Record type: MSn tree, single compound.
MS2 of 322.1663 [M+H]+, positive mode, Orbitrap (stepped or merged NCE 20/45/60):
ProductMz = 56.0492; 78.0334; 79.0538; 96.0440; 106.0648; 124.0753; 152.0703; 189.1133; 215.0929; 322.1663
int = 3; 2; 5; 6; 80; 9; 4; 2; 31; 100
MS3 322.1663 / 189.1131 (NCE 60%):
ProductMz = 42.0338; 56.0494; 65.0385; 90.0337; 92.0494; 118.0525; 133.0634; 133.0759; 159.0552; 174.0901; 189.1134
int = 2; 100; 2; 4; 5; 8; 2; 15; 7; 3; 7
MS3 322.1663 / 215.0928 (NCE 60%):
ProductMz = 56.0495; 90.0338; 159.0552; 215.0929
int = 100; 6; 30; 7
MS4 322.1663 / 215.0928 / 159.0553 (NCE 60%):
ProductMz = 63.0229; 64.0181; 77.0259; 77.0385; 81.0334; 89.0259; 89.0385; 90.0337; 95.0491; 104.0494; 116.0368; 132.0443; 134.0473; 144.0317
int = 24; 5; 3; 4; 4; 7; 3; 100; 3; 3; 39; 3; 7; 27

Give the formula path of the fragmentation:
C18H20N5O+, minus C8H7NO gives C10H13N4+
C18H20N5O+, minus C7H9N gives C11H11N4O+, minus C2H4N2 gives C9H7N2O+
FORMULA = C18H19N5O
SMILES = CCc1cccnc1C(=O)Nc1cccc(-c2nnc(C)n2C)c1
